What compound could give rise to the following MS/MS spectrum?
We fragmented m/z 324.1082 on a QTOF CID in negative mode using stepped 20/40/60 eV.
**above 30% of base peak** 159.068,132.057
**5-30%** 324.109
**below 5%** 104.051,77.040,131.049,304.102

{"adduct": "[M-H]-", "precursor_ion": "C14H13F3N5O-", "formula": "C14H14F3N5O", "rdbe": "9", "groups": "urea; benzene ring; trifluoromethyl", "smiles": "c1nn(-c2ccccc2)nc1NC(=O)NCC1CC1C(F)(F)F"}
